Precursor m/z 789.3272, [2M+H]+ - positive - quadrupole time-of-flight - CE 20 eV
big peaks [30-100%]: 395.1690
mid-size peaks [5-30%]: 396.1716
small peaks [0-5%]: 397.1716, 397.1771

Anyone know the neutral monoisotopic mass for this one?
394.1605
Which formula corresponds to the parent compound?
C22H20F2N4O
